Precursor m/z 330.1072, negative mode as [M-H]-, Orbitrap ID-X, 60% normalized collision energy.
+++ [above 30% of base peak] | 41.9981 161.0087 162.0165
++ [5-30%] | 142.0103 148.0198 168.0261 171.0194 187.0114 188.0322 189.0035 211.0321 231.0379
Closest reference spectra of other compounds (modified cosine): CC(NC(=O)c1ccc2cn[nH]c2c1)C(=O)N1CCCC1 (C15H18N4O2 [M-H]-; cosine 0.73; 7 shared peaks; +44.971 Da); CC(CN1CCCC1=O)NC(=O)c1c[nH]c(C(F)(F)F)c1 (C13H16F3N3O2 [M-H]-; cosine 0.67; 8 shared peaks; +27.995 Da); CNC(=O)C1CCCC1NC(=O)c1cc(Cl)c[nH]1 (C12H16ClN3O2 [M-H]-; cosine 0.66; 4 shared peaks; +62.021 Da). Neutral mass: 331.1144. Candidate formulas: C14H16F3N3O3 (+0.3 ppm), C12H27ClNO3PS (+2.1 ppm), C11H26ClN3O2S2 (-3.1 ppm); 29 CHNOPSFCl formulas within 5 ppm. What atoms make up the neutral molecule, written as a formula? C14H16F3N3O3. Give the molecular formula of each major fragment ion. 211.0321 C9H5F2N2O2-, 171.0194 C9H3N2O2-, 41.9981 CNO-. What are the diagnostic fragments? 41.9981 = cyanate. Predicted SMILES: CC(NC(=O)c1c[nH]c(=O)c(C(F)(F)F)c1)C(=O)N1CCCC1.
